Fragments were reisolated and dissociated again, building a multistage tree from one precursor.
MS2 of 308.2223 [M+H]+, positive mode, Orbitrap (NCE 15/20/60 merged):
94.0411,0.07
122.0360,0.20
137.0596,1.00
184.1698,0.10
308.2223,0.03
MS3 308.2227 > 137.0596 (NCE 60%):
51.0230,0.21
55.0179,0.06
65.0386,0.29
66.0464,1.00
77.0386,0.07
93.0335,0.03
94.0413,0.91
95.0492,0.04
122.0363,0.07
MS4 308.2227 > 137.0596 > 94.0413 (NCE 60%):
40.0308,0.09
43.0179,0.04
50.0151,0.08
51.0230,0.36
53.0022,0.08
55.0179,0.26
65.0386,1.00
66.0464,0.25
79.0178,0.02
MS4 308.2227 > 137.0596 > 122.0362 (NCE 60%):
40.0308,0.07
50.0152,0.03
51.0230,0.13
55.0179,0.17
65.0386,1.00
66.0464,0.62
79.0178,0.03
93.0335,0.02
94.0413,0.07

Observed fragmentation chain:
C18H30NO3+ -(C10H21NO)-> C8H9O2+ -(C2H3O)-> C6H6O+
C18H30NO3+ -(C10H21NO)-> C8H9O2+ -(CH3)-> C7H6O2+
formula	C18H29NO3
class	Methoxyphenols
name	Dihydrocapsaicin
smiles	COc1cc(CNC(=O)CCCCCCC(C)C)ccc1O
reported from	Capsicum annuum, Capsicum pubescens
